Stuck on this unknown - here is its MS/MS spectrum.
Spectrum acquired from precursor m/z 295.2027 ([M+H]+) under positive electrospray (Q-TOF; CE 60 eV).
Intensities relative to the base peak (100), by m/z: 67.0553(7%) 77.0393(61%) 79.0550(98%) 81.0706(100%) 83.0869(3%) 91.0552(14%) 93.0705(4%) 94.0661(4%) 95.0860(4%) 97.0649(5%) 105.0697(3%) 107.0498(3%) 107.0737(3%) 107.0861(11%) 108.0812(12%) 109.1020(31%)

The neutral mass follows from [M+H]+ as 295.2027 - 1.0073 = 294.1954 Da.
Elemental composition C16H26N2O3 (+3.7 ppm, RDBE 5), picked from 15 formulas within 10 ppm.
Fragment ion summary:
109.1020 C8H13+, loss of C8H14N2O3
108.0812 C7H10N+, loss of C9H17NO3
107.0861 C8H11+, loss of C8H16N2O3
91.0552 C7H7+, loss of C9H20N2O3
81.0706 C6H9+, loss of C10H18N2O3
79.0550 C6H7+, loss of C10H20N2O3
77.0393 C6H5+, loss of C10H22N2O3
Output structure NCC1CCC(CNC(=O)C2(C(=O)O)CC=CCC2)CC1, formula C16H26N2O3.
